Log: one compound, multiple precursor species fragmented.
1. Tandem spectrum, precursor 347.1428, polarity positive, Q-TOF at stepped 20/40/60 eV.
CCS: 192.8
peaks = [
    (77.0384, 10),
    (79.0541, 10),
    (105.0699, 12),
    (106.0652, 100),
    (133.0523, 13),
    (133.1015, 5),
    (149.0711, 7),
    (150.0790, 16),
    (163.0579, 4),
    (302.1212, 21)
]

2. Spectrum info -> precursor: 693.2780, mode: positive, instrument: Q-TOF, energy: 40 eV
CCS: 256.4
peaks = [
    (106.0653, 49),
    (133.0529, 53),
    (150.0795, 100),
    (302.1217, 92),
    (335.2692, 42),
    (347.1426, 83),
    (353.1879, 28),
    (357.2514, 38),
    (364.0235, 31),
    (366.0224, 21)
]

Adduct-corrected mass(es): 346.1355 from 347.1428 as [M+H]+, 346.1354 from 693.2780 as [2M+H]+.
- Empirical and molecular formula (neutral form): C18H22N2O3S
- Which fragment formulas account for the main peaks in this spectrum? from the [M+H]+ precursor, 302.1212 C17H20NO2S+, 150.0790 C8H10N2O+, 133.0523 C8H7NO+, 106.0652 C7H8N+, 105.0699 C8H9+
- State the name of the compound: 2-[4-(2,6-diethylbenzenesulfonamido)phenyl]acetamide
- SMILES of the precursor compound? CCc1cccc(CC)c1S(=O)(=O)Nc1ccc(CC(N)=O)cc1
